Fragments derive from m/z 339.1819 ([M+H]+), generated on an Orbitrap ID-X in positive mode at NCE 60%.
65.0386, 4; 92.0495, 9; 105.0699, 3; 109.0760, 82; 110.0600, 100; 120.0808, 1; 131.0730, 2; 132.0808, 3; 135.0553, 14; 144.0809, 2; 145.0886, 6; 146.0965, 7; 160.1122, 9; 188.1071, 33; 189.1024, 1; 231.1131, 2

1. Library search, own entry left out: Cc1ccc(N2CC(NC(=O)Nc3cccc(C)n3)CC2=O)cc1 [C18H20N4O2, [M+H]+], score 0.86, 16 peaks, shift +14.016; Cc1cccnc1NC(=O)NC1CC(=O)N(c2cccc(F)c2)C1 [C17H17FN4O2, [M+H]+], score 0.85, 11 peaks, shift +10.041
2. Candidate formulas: C16H31FO2S2 (-1.0 ppm), C12H22N10S (-1.0 ppm), C19H22N4O2 (+1.0 ppm), C19H30OS2 (+2.4 ppm), C18H27ClN2O2 (-4.4 ppm); 21 CHNOPSFCl formulas within 5 ppm
3. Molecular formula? C19H22N4O2
4. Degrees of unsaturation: 11
5. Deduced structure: Cc1ccc(N2CC(NC(=O)NCc3ccccn3)CC2=O)cc1C
